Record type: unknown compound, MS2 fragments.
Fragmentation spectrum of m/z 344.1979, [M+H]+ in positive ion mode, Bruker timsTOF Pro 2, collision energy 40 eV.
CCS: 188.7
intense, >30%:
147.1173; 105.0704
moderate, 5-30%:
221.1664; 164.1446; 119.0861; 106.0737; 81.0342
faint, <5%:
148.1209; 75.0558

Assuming [M+H]+, subtracting the adduct gives 344.1979 - 1.0073 = 343.1906 Da for the neutral.
39 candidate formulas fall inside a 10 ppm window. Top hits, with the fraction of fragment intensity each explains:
C16H26FN3O4 -0.3 ppm, 100%
C12H25N9OS +1.0 ppm, 100%
C19H25N3O3 +3.0 ppm, 100%
C14H26ClN7O +5.5 ppm, 100%
C13H26N7O2P +6.0 ppm, 100%
Candidate C19H25N3O3 preferred (+3.0 ppm, RDBE 9); candidates such as C16H26FN3O4 achieve the same coverage only with more heteroatom kinds.
Taking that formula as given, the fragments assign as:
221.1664 C13H21N2O+, loss of C6H5NO2
164.1446 C11H18N+, loss of C8H8N2O3
147.1173 C11H15+, loss of C8H11N3O3
119.0861 C9H11+, loss of C10H15N3O3
81.0342 C5H5O+, loss of C14H21N3O2
Putative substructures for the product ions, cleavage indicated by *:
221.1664 *NCC(=O)NCC(C)(C)c1cccc(C)c1
164.1446 *NCC(C)(C)c1cccc(C)c1
147.1173 *CC(C)(C)c1cccc(C)c1
81.0342 *Cc1ccco1
What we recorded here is 2-({[(furan-2-yl)methyl]carbamoyl}amino)-N-[2-methyl-2-(3-methylphenyl)propyl]acetamide, with formula C19H25N3O3 and SMILES O=C(CNC(=O)NCc1ccco1)NCC(C)(C)c1cccc(C)c1.
